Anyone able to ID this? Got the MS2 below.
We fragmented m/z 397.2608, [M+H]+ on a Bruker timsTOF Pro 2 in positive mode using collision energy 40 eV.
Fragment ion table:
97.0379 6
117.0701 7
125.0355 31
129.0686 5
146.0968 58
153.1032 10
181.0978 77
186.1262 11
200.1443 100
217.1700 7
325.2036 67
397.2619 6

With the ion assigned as [M+H]+, the free molecule has mass 397.2608 - 1.0073 = 396.2535.
Exam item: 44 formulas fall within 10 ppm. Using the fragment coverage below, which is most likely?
C21H37N2O3P -1.7 ppm, 97%
C23H32N4O2 +2.5 ppm, 97%
C18H33ClN8 +4.7 ppm, 96%
C16H29FN10O +6.4 ppm, 92%
Both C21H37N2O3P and C23H32N4O2 rationalize the MS/MS pattern to the same extent, and the correct formula is C23H32N4O2 (+2.5 ppm, RDBE 10).
What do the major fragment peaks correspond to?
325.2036 C19H25N4O+, loss of C4H8O
200.1443 C14H18N+, loss of C9H15N3O2
186.1262 C13H16N+, loss of C10H17N3O2
181.0978 C9H13N2O2+, loss of C14H20N2
153.1032 C8H13N2O+, loss of C15H20N2O
146.0968 C10H12N+, loss of C13H21N3O2
125.0355 C5H5N2O2+, loss of C18H28N2
Portions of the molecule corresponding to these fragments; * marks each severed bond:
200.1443 *CC1c2ccccc2CCN1CC1CC1
186.1262 *C1c2ccccc2CCN1CC1CC1
181.0978 *C(=O)Cc1cc(=O)n(CC(C)C)[nH]1
153.1032 *Cc1cc(=O)n(CC(C)C)[nH]1
Spectrum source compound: CC(C)Cn1[nH]c(CC(=O)NCC2c3ccccc3CCN2CC2CC2)cc1=O, C23H32N4O2.
